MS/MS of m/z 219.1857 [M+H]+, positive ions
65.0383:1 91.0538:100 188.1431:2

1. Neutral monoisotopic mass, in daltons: 218.1783
2. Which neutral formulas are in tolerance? C14H22N2 (+0.6 ppm), C11H23FN2O (-4.7 ppm)
3. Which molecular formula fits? C14H22N2
4. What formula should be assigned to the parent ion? C14H23N2+
5. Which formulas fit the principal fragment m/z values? 91.0538 C7H7+
6. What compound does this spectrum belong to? 1-BENZYL-N,4-DIMETHYLPIPERIDIN-3-AMINE
7. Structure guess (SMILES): c1cccc(CN2CCC(C)C(NC)C2)c1
8. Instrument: Orbitrap ID-X
9. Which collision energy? NCE 60%
